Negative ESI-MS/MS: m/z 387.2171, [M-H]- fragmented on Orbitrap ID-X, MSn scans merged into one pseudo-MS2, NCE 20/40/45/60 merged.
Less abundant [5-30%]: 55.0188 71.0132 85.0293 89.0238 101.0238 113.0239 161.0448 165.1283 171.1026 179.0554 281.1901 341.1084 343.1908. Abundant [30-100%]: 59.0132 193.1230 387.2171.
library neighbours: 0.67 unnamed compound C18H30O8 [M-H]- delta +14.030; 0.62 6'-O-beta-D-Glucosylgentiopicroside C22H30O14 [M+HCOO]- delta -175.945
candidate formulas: C23H32O5 (-1.5 ppm), C18H35F3O3S (-3.9 ppm), C16H29F5N4O (-4.6 ppm); 29 CHNOPSFCl formulas within 5 ppm
formula: C23H32O5
fragments: 193.1230 C12H17O2-, 171.1026 C9H15O3-, 59.0132 C2H3O2-
diagnostic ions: 59.0132 = acetate or sugar cross-ring ion
class: Lipids and lipid-like molecules / Fatty Acyls
smiles: O=C(O)CCCC=CCC1C(O)CC(O)C1C=CC(O)CCc1ccccc1
name: Bimatoprost Acid
